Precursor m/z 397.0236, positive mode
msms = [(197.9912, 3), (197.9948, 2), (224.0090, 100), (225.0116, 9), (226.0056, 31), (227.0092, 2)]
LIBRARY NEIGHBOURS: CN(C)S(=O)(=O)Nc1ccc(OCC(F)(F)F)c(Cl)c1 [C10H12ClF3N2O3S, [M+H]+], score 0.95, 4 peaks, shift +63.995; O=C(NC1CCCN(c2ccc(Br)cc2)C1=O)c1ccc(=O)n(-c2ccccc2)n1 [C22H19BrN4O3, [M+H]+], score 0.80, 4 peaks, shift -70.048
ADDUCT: [M+H]+
FORMULA: C14H12ClF3N2O4S
PRECURSOR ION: C14H13ClF3N2O4S+
FRAGMENTS: 224.0090 C8H6ClF3NO+
SMILES: NS(=O)(=O)c1ccc(OCCn2cc(C(F)(F)F)cc(Cl)c2=O)cc1
INSTRUMENT: Bruker timsTOF Pro 2
COLLISION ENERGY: 40 eV
CCS: 172.8
